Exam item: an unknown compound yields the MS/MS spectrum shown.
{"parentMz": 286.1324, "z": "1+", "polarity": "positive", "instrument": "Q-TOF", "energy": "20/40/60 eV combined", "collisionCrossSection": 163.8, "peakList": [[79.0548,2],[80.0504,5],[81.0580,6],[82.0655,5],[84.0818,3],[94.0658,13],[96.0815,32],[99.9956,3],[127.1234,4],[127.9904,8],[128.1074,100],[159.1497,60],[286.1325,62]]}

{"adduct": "[M+H]+", "formula": "C13H20ClN3O2", "smiles": "COC1CC(CN(C)C(=O)c2cc(Cl)c[nH]2)N(C)C1"}
